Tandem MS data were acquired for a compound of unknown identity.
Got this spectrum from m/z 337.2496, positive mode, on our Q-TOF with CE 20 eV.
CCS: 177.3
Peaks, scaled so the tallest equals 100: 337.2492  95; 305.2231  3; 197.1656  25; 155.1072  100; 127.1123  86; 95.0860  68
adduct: [M+H]+
precursor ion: C19H33N2O3+
fragments: 305.2231 C18H29N2O2+, 197.1656 C11H21N2O+, 155.1072 C9H15O2+, 127.1123 C8H15O+, 95.0860 C7H11+
neutral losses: CH4O (methanol) to 305.2231
formula: C19H32N2O3
rdbe: 5
smiles: C1CCCC1(CCOC)C(=O)N1CCCC(C(=O)N2CCCC2)C1
